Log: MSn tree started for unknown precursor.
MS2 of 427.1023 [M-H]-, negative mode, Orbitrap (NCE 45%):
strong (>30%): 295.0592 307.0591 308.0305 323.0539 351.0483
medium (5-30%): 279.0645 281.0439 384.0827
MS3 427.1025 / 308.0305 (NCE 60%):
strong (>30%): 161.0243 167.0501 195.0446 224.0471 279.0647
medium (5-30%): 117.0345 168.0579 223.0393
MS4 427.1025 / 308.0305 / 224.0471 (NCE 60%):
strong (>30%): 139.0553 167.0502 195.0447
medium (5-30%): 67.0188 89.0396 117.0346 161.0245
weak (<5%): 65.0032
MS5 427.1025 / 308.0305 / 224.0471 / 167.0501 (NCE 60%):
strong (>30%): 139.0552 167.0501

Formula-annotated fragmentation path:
C22H19O9-, minus C5H11O3 gives C17H8O6-, minus C3O3 gives C14H8O3-
Q: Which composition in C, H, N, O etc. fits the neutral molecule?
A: C22H20O9
Q: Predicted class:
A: Benzopyrans / 1-benzopyrans
Q: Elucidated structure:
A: CC(C)(O)CC(O)c1ccc(O)c2c(=O)c3c(O)c4c(cc3oc12)OC1OC=CC41O
